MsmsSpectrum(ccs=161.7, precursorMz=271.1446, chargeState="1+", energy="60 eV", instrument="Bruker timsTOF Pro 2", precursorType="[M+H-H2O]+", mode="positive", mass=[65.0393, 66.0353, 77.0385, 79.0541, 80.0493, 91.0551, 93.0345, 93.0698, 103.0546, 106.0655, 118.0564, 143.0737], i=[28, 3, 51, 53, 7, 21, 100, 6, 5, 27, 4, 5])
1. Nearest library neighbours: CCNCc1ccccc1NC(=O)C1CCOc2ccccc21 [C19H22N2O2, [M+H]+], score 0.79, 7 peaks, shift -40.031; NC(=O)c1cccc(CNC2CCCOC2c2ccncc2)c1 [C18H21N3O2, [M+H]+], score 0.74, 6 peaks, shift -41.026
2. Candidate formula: C16H20N2O3
3. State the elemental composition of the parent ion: C16H19N2O2+
4. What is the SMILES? CCc1cccc(C(=O)NC2C3CCC(C3)C2C(=O)O)n1
5. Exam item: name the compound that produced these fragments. rac-(1R,2S,3R,4S)-3-(6-ethylpyridine-2-amido)bicyclo[2.2.1]heptane-2-carboxylic acid
